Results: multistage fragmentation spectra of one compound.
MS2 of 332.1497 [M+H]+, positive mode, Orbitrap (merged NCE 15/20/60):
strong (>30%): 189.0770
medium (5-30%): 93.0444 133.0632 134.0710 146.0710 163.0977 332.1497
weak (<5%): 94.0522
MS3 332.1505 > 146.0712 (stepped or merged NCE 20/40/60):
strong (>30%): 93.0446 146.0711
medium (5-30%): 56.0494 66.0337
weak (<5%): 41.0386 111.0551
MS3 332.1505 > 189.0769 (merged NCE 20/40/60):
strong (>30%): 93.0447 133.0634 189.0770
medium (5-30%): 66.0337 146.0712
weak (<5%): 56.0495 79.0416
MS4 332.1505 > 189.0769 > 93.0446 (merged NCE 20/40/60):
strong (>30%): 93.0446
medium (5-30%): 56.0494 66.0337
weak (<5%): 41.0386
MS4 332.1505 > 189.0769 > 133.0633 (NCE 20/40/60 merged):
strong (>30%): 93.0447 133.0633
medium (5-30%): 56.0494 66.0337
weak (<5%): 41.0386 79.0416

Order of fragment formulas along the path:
C19H18N5O+ -(C11H10N2O)-> C8H8N3+
C19H18N5O+ -(C10H9N)-> C9H9N4O+ -(C2H2NO)-> C7H7N3+
Best-fit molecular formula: C19H17N5O
Annotation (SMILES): O=C(NCCc1nnc2ccccn12)Nc1cccc2ccccc12
